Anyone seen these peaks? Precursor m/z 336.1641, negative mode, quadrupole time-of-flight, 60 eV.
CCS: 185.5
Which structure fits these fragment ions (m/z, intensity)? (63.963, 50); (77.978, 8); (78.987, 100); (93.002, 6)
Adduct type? [M-H]-. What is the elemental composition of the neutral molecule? C18H27NO3S. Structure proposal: CC(C)CS(=O)(=O)CC(=O)NC1CCCC1Cc1ccccc1.
